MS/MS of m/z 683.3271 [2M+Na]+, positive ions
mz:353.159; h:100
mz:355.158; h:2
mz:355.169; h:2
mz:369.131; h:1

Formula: C17H22N4O3
Instrument: Bruker timsTOF Pro 2
Collision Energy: 20 eV
Ccs: 249.6
